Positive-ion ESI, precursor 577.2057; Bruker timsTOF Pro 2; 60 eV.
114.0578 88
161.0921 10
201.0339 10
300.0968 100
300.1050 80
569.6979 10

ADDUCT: [2M+Na]+
FORMULA: C10H19N3O4S
SMILES: NS(=O)(=O)C1CCCN(C(=O)N2CCOCC2)C1
